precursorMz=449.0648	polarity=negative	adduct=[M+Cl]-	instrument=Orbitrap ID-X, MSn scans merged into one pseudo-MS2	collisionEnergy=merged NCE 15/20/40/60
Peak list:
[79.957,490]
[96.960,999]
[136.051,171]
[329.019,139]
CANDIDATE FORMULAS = C23H15FN4OS (+0.8 ppm), C16H21F3O7S (-1.5 ppm), C20H16F2N4O2S (-1.9 ppm); 136 CHNOPSFCl formulas within 5 ppm
FORMULA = C20H16F2N4O2S
SMILES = Cc1nnc2ccc(S(=O)(=O)N(Cc3ccccc3)c3cc(F)cc(F)c3)cn12
